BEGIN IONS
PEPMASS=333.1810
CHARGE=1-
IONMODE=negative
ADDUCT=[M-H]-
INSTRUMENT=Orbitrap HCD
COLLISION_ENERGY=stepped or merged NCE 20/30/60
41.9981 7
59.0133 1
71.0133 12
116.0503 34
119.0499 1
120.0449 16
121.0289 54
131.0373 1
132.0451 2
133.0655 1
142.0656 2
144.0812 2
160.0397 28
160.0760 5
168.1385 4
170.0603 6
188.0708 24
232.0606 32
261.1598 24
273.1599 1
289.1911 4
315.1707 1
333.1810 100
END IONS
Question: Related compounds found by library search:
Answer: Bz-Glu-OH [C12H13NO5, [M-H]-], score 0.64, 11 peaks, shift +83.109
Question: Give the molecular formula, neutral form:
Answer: C18H26N2O4
Question: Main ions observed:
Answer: 261.1598 C15H21N2O2-; 232.0606 C12H10NO4-; 188.0708 C11H10NO2-; 160.0397 C9H6NO2-; 116.0503 C8H6N-
Question: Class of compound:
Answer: Carboxylic acids and derivatives / Amino acids, peptides, and analogues
Question: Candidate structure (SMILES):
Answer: CCCN(CCC)C(=O)C(CCC(=O)O)NC(=O)c1ccccc1
Question: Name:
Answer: proglumide
